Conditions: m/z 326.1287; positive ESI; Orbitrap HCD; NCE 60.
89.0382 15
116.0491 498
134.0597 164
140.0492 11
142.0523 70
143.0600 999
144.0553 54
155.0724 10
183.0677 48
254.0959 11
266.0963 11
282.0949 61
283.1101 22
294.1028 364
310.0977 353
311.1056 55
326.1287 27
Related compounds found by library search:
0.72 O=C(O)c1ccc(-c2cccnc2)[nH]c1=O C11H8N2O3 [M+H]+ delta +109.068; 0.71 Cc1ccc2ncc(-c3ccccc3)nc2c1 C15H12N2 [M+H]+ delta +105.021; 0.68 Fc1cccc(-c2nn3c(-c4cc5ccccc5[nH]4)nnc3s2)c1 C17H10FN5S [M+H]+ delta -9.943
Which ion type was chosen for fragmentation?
[M+H]+
Formula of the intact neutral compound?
C21H15N3O
Calculated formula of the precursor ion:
C21H16N3O+
Identify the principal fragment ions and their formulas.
311.1056 C20H13N3O+; 310.0977 C20H12N3O+; 294.1028 C20H12N3+
Assigned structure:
COc1ccc2ccccc2c1-c1nnc2ccc3ccccc3n12
